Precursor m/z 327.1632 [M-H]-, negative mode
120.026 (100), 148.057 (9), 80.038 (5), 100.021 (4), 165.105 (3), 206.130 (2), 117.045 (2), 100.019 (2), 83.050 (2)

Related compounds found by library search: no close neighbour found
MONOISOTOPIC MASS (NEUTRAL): 328.1699
Which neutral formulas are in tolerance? C17H28O4S (-1.1 ppm), C18H21FN4O (+1.6 ppm), C14H29FO5S (-4.6 ppm), C11H18F2N10 (+6.3 ppm); 40 CHNOPSFCl formulas within 10 ppm
Molecular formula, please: C18H21FN4O
Key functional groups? secondary amine, nitrile, benzene ring, pyrazole, aryl fluoride
2D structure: [nH]1nccc1C1OCCCC1CNC(C)c1ccc(C#N)c(F)c1
Instrument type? Bruker timsTOF Pro 2
Collision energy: 40 eV
CCS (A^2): 179.8
